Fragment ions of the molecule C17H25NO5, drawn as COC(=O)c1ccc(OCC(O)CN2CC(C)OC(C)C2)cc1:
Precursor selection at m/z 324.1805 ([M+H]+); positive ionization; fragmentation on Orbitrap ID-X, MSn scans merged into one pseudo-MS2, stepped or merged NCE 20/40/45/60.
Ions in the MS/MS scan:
strong (>30%): 324.180 [C17H26NO5+]
medium (5-30%): 70.065 [C4H8N+] 91.054 [C7H7+] 98.096 [C6H12N+] 128.107 [C7H14NO+] 130.123 [C7H16NO+] 154.123 [C9H16NO+]
weak (<5%): 59.049 [C3H7O+] 72.081 [C4H10N+] 110.096 [C7H12N+] 114.091 [C6H12NO+]
